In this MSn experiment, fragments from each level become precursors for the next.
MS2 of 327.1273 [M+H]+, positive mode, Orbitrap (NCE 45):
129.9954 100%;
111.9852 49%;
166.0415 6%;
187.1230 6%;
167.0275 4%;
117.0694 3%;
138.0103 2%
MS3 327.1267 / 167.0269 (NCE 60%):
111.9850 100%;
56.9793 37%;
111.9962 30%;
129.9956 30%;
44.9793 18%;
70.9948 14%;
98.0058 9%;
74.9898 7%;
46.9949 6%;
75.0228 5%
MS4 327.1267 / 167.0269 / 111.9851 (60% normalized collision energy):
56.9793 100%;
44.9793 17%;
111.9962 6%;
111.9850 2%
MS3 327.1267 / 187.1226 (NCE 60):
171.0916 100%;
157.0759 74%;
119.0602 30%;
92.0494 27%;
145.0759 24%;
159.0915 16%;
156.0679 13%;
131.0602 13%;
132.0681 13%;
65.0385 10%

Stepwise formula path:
C17H19N4OS+, minus C10H12N2 gives C7H7N2OS+, minus C3H5N gives C4H2NOS+
C17H19N4OS+, minus C5H4N2OS gives C12H15N2+
1. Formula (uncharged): C17H18N4OS
2. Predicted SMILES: CC(C)c1nc2ccccc2n1C1CN(C(=O)c2cscn2)C1
